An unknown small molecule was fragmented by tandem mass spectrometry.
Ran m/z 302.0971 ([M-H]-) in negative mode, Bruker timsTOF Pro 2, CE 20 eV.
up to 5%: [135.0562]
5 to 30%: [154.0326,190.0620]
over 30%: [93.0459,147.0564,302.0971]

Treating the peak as [M-H]- leaves a neutral of 302.0971 + 1.0073 = 303.1044 Da.
Accurate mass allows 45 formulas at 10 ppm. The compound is C15H17N3O2S (+0.8 ppm, 9 rings plus double bonds).
Which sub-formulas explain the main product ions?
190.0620 C9H8N3O2-, loss of C6H8S
154.0326 C7H8NOS-, loss of C8H8N2O
147.0564 C8H7N2O-, loss of C7H9NOS
135.0562 C7H7N2O-, loss of C8H9NOS
93.0459 C5H5N2-, loss of C10H11NO2S
Identified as CCc1ccsc1C(=O)NCCC(=O)Nc1ccncc1 (molecular formula C15H17N3O2S).
